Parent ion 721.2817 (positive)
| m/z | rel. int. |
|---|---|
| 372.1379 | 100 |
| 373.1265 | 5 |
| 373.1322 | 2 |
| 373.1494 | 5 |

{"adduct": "[2M+Na]+", "formula": "C17H23N3O3S", "instrument": "Bruker timsTOF Pro 2", "collision_energy": "20 eV", "ccs": "272.8"}
